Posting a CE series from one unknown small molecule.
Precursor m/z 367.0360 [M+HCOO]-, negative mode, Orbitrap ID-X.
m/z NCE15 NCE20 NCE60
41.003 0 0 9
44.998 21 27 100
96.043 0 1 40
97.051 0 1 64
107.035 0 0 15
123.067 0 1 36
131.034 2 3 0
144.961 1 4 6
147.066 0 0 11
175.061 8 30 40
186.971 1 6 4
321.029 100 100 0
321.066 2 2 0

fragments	321.029 C14H11Cl2N4O-, 175.061 C8H7N4O-, 147.066 C7H7N4-, 97.051 C3H5N4-, 96.043 C3H4N4-
formula	C14H12Cl2N4O
smiles	Cc1nc(NCc2ccc(-c3cc(Cl)cc(Cl)c3)o2)n[nH]1
